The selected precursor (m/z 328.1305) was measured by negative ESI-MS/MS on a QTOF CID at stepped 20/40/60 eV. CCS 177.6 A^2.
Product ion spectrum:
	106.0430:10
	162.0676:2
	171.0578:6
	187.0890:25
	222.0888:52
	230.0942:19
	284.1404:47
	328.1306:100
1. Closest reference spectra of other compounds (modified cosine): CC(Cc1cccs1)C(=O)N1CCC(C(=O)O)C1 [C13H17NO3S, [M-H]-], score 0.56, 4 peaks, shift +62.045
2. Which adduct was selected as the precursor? [M-H]-
3. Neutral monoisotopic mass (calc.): 329.1376
4. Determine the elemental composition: C17H19N3O4
5. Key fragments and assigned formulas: 284.1404 C16H18N3O2-; 230.0942 C12H12N3O2-; 222.0888 C10H12N3O3-; 187.0890 C11H11N2O-; 171.0578 C10H7N2O-; 106.0430 C5H4N3-
6. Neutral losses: CO2 (carbon dioxide) to 284.1404
7. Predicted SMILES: COc1ccc(Cn2cc(C(=O)N3CCC(C(=O)O)C3)cn2)cc1
8. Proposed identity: 1-{1-[(4-methoxyphenyl)methyl]-1H-pyrazole-4-carbonyl}pyrrolidine-3-carboxylic acid
